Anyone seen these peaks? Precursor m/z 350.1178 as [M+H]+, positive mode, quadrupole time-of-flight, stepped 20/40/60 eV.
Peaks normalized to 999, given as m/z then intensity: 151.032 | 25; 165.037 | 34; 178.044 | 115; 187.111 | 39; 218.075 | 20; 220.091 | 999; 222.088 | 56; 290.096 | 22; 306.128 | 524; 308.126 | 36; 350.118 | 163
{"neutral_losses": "CO2 (carbon dioxide) to 306.128", "formula": "C16H19N3O4S", "smiles": "C1CCN(c2nc3ccc(NC(=O)C(C)(OC)C(=O)O)cc3s2)C1", "name": "2-methoxy-2-methyl-2-{[2-(pyrrolidin-1-yl)-1,3-benzothiazol-6-yl]carbamoyl}acetic acid"}
